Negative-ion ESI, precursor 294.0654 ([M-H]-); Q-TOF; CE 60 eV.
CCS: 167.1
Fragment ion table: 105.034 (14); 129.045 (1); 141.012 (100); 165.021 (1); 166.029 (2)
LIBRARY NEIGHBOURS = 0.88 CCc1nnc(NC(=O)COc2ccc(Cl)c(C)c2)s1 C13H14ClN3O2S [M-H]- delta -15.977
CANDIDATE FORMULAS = C13H14ClN3O3 (+1.0 ppm), C14H9F4N3 (-2.0 ppm), C11H10FN5O4 (+3.4 ppm), C8H15Cl2N7O (+3.9 ppm), C13H14ClF4N (-8.2 ppm); 43 CHNOPSFCl formulas within 10 ppm
FORMULA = C13H14ClN3O3
PRECURSOR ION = C13H13ClN3O3-
FRAGMENTS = 141.012 C7H6ClO-, 105.034 C7H5O-
SMILES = CCc1nonc1NC(=O)COc1ccc(Cl)c(C)c1
